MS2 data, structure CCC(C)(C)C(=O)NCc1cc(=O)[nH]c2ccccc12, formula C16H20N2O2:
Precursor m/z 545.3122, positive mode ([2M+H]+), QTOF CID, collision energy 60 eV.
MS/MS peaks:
strong (>30%): 273.1606
medium (5-30%): 175.0871 130.0661 158.0612
weak (<5%): 185.0718 174.0799 71.0866
Collision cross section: 226.4
